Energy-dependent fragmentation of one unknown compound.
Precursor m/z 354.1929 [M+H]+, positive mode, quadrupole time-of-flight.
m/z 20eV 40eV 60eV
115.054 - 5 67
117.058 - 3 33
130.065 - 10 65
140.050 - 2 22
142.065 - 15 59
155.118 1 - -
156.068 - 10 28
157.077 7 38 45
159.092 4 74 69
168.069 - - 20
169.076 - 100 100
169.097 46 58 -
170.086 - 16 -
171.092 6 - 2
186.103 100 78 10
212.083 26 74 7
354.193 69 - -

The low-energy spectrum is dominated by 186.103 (C11H12N3+), the high-energy spectrum by 169.076 (C11H9N2+).
Neutral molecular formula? C19H23N5O2
Library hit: N-[(1-methyl-2-oxopiperidin-4-yl)methyl]-1-phenyl-1H,4H,5H,6H-pyrrolo[3,4-c]pyrazole-5-carboxamide
Any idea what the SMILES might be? CN1CCC(CNC(=O)N2Cc3cnn(-c4ccccc4)c3C2)CC1=O
